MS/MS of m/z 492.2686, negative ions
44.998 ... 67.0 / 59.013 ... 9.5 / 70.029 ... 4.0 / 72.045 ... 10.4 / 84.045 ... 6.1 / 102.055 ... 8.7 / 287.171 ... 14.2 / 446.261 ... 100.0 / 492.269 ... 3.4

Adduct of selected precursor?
[M+HCOO]-
Neutral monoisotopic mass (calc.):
447.2693
Formulas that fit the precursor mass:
C20H41N5O2S2 (+0.5 ppm), C19H41Cl2F2N5 (-0.7 ppm), C19H37N5O7 (+2.5 ppm), C28H34FN3O (+4.0 ppm), C19H38ClN7O3 (-4.6 ppm); 36 CHNOPSFCl formulas within 5 ppm
Which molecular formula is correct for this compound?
C19H37N5O7
Write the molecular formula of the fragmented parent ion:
C20H38N5O9-
What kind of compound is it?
Organooxygen compounds / Carbohydrates and carbohydrate conjugates
Name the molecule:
sisomicin
Any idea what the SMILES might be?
CNC1C(O)C(OC2C(N)CC(N)C(OC3OC(CN)=CCC3N)C2O)OCC1(C)O
Instrument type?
Orbitrap ID-X
CE:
merged NCE 15/20/60
